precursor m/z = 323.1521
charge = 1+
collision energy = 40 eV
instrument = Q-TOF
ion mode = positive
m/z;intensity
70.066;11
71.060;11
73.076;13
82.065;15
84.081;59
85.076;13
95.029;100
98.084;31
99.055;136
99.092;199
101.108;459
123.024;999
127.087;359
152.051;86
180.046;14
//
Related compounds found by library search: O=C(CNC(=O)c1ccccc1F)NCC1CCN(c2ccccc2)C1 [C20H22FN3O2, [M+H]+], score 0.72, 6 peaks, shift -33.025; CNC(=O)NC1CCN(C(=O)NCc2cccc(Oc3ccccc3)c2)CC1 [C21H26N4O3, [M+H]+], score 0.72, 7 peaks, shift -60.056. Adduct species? [M+H]+. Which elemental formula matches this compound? C15H19FN4O3. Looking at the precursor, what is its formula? C15H20FN4O3+. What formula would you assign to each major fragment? 152.051 C8H7FNO+, 127.087 C6H11N2O+, 123.024 C7H4FO+, 101.108 C5H13N2+, 99.092 C5H11N2+, 99.055 C4H7N2O+, 95.029 C6H4F+, 84.081 C5H10N+. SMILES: NC(=O)N1CCCN(C(=O)CNC(=O)c2cccc(F)c2)CC1.
